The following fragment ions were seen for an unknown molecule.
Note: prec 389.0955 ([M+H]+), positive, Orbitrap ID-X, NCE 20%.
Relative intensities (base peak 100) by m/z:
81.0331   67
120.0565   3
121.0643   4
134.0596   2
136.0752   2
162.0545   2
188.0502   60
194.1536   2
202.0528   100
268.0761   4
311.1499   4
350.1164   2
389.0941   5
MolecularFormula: C19H17FN2O4S
Groups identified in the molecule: amide; benzene ring; furan; aryl fluoride
Structure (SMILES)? O=C(c1cc(-c2ccc(F)cc2)c[nH]1)N1CC(S(=O)(=O)Cc2ccco2)C1
